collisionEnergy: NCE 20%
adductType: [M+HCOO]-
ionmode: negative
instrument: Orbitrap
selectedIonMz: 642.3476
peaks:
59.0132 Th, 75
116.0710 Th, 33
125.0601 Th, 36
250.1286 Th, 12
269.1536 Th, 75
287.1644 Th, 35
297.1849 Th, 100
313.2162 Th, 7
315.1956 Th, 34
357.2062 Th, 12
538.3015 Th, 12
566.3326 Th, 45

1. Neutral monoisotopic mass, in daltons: 597.3513
2. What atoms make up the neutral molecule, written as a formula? C31H51NO10
3. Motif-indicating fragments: 59.0132 = acetate or sugar cross-ring ion
4. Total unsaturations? 7
5. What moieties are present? lactone, ketone, aldehyde, alcohol, tertiary amine
6. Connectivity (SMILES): CCC1OC(=O)CC(O)C(C)C(OC2OC(C)C(O)C(N(C)C)C2O)C(CC=O)CC(C)C(=O)C=CC(C)=CC1CO
7. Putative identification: Mycaminosyltylonolide
